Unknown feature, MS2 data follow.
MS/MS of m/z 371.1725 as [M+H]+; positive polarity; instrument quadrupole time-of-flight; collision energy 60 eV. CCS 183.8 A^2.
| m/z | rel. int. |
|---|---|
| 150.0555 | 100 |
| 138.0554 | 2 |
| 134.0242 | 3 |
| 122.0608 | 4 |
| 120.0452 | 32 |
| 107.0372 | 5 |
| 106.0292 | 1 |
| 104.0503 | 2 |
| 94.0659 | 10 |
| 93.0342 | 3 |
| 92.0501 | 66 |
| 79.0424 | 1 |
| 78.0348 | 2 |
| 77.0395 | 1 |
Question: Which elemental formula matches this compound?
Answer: C19H22N4O4
Question: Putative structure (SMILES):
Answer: COc1nc(C)ccc1C(=O)N1CC2CC1C2c1ocnc1C(=O)N(C)C
